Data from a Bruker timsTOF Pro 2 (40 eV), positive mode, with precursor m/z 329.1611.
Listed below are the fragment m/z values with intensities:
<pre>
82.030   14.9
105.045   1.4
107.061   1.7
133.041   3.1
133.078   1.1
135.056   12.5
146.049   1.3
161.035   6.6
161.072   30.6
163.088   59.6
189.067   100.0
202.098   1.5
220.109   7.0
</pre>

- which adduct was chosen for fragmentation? [M+H]+
- Which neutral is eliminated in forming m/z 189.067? C7H12N2O
- Molecular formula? C17H20N4O3
- Which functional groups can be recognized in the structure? amide; benzene ring; imidazole
- Structure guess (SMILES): CCc1nocc1CN(C)C(=O)c1ccc2[nH]c(=O)n(CC)c2c1
